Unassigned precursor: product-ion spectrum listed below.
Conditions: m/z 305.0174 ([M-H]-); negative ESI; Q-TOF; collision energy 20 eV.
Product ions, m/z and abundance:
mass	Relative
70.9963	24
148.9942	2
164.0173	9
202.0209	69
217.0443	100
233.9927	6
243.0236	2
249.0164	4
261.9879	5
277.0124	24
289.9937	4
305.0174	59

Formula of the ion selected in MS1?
C12H9N4O2S2-
List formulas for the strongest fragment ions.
289.9937 C11H6N4O2S2-; 164.0173 C8H6NOS-
Identify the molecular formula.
C12H10N4O2S2
Unsaturation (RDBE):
10
Detected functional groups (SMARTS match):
amide, methoxy, benzene ring, thiazole
Best-matching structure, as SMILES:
COc1ccc2nc(NC(=O)c3snnc3C)sc2c1
